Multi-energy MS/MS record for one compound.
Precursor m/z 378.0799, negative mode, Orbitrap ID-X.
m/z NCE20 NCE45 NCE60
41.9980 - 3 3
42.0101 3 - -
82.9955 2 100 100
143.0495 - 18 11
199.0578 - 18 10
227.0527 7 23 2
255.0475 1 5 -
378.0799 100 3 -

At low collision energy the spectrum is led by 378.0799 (C21H16NO4S-); at high energy, 82.9955 (C4H3S-) takes over.
- Ion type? [M-H]-
- Top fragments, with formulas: 227.0527 C14H11OS-; 199.0578 C13H11S-; 143.0495 C10H7O-; 82.9955 C4H3S-
- Assigned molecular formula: C21H17NO4S
- Proposed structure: Cc1ccc(C(O)=C2C(=O)C(=O)N(Cc3ccco3)C2c2cccs2)cc1
